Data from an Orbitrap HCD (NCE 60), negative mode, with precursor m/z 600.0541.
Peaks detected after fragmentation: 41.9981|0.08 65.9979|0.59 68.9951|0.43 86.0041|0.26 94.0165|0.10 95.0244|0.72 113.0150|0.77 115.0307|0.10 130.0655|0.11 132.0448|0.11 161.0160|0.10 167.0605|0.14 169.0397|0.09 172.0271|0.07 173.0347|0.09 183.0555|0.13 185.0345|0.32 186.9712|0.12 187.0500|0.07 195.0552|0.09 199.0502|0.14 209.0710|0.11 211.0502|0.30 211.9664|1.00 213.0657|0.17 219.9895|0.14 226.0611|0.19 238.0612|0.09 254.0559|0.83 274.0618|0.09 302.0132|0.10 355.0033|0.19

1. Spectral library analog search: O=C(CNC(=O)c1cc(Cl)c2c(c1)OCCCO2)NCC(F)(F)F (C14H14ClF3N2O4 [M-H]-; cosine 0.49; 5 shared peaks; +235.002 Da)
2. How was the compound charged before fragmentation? [M+HCOO]-
3. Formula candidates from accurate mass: C25H18NO12P (-1.4 ppm), C22H17Cl2F6N3O3 (+1.4 ppm), C29H16ClFN3O4P (+1.4 ppm), C29H19ClN3O3PS (-2.6 ppm); 352 CHNOPSFCl formulas within 5 ppm
4. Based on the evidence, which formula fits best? C22H17Cl2F6N3O3
5. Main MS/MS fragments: 95.0244 C4H3N2O-, 68.9951 CF3-, 65.9979 C3NO-
6. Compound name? Fluralaner
7. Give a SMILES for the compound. N1=C(c2ccc(C(=O)NCC(=O)NCC(F)(F)F)c(C)c2)CC(c2cc(Cl)cc(Cl)c2)(C(F)(F)F)O1
